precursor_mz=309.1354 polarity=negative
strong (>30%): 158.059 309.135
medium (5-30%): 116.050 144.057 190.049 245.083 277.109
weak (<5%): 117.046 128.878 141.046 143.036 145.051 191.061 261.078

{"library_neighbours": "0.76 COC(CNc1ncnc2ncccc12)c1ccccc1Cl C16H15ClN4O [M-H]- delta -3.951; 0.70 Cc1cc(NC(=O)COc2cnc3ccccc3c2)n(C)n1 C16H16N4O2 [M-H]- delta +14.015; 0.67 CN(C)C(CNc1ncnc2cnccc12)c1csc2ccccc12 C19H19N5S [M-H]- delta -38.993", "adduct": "[M-H]-", "candidate_formulas": "C17H18N4O2 (-1.0 ppm), C12H19ClN8 (+1.8 ppm), C10H15FN10O (+4.0 ppm), C14H24F2O3S (+4.0 ppm); 18 CHNOPSFCl formulas within 5 ppm", "formula": "C17H18N4O2", "smiles": "COc1ccccc1C(CNc1ncnc2cnccc12)OC", "instrument": "Orbitrap ID-X, MSn scans merged into one pseudo-MS2", "collision_energy": "NCE 20/30/40/60 merged"}
